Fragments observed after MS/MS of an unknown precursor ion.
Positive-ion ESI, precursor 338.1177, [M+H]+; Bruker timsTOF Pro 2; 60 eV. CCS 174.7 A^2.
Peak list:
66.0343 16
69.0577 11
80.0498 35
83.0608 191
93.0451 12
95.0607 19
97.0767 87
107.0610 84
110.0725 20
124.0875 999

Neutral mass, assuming [M+H]+: 338.1177 - 1.0073 = 337.1104 Da.
Q: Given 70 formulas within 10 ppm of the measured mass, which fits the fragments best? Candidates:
C16H15N7S -1.6 ppm, 100%
C15H19N3O4S +2.4 ppm, 100%
C17H21Cl2N3 -2.5 ppm, 100%
C18H16ClN5 +3.0 ppm, 100%
Although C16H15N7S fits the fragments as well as C15H19N3O4S does, the formula is C15H19N3O4S (+2.4 ppm, RDBE 8).
Interpretation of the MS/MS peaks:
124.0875 C6H10N3+, loss of C9H10O4S
107.0610 C6H7N2+, loss of C9H13NO4S
97.0767 C5H9N2+, loss of C10H11NO4S
80.0498 C5H6N+, loss of C10H14N2O4S
The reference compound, COC(=O)c1cccc(S(=O)(=O)Nc2c(C)c(C)nn2C)c1C, has the formula C15H19N3O4S.
